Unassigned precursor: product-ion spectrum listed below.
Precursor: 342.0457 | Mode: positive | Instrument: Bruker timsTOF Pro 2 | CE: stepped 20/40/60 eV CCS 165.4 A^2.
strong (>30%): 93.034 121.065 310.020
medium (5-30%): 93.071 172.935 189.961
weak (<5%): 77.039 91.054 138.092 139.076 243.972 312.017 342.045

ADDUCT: [M+H]+
FORMULA: C13H16BrN3O3
SMILES: COC(=O)C1C2CCC(C2)C1NC(=O)c1[nH]ncc1Br
NAME: methyl 3-(4-bromo-1H-pyrazole-5-amido)bicyclo[2.2.1]heptane-2-carboxylate
